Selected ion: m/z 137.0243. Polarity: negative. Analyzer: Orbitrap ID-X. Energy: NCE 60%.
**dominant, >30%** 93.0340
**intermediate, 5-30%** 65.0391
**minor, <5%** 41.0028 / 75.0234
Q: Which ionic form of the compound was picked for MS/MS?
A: [M-H]-
Q: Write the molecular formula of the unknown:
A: C7H6O3
Q: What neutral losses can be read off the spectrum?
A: CO2 (carbon dioxide) to 93.0340
Q: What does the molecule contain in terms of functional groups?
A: carboxylic acid, phenol, benzene ring
Q: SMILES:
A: O=C(O)c1ccccc1O
Q: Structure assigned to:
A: salicylic acid
Q: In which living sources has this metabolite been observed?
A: Nicotiana tabacum, Filipendula ulmaria, Vitis vinifera, among others
